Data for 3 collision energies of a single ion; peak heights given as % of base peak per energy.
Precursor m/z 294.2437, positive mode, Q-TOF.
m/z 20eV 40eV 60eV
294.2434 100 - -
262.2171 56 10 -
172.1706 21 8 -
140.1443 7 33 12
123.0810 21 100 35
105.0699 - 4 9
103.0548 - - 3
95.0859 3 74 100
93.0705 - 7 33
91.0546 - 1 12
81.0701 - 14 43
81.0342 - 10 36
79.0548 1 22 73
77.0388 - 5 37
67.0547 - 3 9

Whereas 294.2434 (C18H32NO2+) is the most intense fragment under gentle conditions, 95.0859 (C7H11+) prevails under harsh ones.
ADDUCT	[M+H]+
FRAGMENTS	262.2171 C17H28NO+, 172.1706 C10H22NO+, 140.1443 C9H18N+, 123.0810 C8H11O+, 95.0859 C7H11+, 93.0705 C7H9+, 91.0546 C7H7+, 81.0701 C6H9+
FORMULA	C18H31NO2
SMILES	COCCC1(CNC(=O)C2C3CCCCC32)CCCCC1
